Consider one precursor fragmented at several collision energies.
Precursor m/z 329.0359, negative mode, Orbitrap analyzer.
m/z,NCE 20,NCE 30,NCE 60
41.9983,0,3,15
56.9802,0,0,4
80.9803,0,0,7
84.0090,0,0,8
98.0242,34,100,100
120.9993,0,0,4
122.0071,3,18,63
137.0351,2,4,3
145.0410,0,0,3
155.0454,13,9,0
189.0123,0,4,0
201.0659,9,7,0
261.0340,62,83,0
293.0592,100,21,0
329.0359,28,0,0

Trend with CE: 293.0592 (C13H13N2O4S-) dominant early, 98.0242 (C4H4NO2-) dominant late.
1. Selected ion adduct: [M-H]-
2. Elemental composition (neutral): C13H15ClN2O4S
3. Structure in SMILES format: COC(CNC(=O)CN1C(=O)CCC1=O)c1ccc(Cl)s1
